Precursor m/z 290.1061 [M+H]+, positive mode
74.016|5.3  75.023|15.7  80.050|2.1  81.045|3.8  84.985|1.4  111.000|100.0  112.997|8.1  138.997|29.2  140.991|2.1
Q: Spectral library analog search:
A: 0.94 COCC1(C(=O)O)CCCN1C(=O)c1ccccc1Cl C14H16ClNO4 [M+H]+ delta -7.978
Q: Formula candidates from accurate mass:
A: C15H16ClN3O (+2.2 ppm), C13H21ClNO2P (-3.5 ppm), C13H12FN5O2 (+4.6 ppm), C11H20N3O2PS (-8.9 ppm), C8H12F5N5O (+9.1 ppm); 36 CHNOPSFCl formulas within 10 ppm
Q: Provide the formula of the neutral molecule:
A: C15H16ClN3O
Q: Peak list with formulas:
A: 111.000 C6H4Cl+, 81.045 C4H5N2+, 75.023 C6H3+, 74.016 C6H2+
Q: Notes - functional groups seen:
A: amide, benzene ring, piperidine, pyrazole, aryl chloride
Q: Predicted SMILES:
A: O=C(c1ccc(Cl)cc1)N1CCCCC1c1cn[nH]c1
Q: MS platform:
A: Bruker timsTOF Pro 2
Q: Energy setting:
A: 60 eV
Q: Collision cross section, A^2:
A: 167.9
